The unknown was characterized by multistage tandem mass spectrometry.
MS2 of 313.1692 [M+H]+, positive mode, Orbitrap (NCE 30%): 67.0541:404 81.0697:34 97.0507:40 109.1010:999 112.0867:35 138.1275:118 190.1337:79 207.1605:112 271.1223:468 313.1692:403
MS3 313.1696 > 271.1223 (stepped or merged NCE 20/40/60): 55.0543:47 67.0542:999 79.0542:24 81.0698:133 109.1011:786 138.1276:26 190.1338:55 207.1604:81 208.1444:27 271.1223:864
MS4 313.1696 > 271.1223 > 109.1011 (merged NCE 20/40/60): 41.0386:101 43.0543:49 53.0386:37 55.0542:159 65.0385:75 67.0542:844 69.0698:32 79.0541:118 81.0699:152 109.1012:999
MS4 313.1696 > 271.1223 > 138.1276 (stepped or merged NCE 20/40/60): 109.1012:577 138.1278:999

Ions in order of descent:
C14H25N4O2S+ -(C3H6)-> C11H19N4O2S+ -(C3H6N4O2S)-> C8H13+
FORMULA: C14H24N4O2S
SMILES: n1cnc(CNS(=O)(=O)CC23CCC(CC2)C3)n1C(C)C
